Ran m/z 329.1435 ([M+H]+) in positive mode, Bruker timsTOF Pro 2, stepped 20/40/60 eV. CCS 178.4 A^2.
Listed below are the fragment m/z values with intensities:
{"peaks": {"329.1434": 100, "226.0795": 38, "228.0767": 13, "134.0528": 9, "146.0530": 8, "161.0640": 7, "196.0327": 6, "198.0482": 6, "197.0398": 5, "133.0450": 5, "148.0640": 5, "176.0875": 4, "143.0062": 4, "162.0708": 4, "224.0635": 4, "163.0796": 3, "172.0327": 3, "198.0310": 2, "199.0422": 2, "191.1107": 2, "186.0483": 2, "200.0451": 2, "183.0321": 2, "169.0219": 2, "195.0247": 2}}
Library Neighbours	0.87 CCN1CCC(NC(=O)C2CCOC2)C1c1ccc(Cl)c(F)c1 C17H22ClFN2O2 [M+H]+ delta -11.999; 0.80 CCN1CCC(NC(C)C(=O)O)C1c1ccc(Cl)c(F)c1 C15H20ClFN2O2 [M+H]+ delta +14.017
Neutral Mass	328.1354
Formula	C16H22ClFN2O2
Smiles	CCN1CCC(NC(=O)C(C)OC)C1c1ccc(Cl)c(F)c1
